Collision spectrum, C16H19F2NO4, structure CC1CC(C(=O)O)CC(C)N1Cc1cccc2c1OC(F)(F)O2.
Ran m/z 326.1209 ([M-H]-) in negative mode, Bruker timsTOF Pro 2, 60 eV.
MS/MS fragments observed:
peak_mz: 65.004, 91.019, 106.043, 118.030, 123.025, 131.037, 144.044, 146.060, 157.053, 158.061, 184.076, 200.109
intensity: 45, 999, 387, 264, 73, 193, 57, 52, 45, 297, 56, 61
annotation: CH2FO2-, C6H3O-, C7H6O-, C7H4NO-, C7H4FO-, -, C9H6NO-, C9H8NO-, C10H7NO-, C10H8NO-, C12H10NO-, -
